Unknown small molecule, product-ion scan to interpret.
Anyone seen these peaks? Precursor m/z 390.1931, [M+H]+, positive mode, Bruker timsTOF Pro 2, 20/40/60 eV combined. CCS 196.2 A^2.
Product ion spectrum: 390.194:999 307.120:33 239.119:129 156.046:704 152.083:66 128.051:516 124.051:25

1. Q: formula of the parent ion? C22H24N5O2+
2. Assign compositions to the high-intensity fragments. 239.119 C15H15N2O+; 156.046 C10H6NO+; 128.051 C9H6N+
3. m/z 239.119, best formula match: C15H15N2O+
4. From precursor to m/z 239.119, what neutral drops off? C7H9N3O
5. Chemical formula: C22H23N5O2
6. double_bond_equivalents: 14
7. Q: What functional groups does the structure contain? amide, aniline nitrogen, benzene ring, pyridine, piperidine
8. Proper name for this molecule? 5-(azetidin-1-yl)-2-[1-(isoquinoline-4-carbonyl)piperidin-3-yl]-2,3-dihydropyridazin-3-one
9. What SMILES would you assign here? O=C(c1cncc2ccccc12)N1CCCC(n2ncc(N3CCC3)cc2=O)C1
